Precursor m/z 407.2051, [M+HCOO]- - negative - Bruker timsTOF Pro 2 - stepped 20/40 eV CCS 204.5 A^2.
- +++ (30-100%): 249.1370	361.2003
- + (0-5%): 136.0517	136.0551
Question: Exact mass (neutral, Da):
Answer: 362.2066
Question: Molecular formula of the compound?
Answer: C17H26N6O3
Question: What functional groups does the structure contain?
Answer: urea, pyrazole
Question: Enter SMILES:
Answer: CC(C)c1noc(C(NC(=O)NCc2cnn(C)c2)C2CCOCC2)n1
